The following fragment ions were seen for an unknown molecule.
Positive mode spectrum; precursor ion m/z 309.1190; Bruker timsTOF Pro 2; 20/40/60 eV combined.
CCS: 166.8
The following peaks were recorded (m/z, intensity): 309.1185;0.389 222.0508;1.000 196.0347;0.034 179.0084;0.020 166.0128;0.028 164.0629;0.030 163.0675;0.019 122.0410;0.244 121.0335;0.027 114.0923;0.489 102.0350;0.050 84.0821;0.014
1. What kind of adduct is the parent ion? [M+H]+
2. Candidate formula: C14H17FN4OS
3. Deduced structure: Fc1ccccc1-c1nnc(SCCN2CCOCC2)[nH]1
